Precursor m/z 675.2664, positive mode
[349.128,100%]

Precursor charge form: [2M+Na]+
Which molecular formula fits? C17H18N4O3
Parent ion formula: C34H36N8NaO6+
Fragmentation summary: 349.128 C17H18N4NaO3+
Instrument: Bruker timsTOF Pro 2
Energy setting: 40 eV
CCS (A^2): 247.7
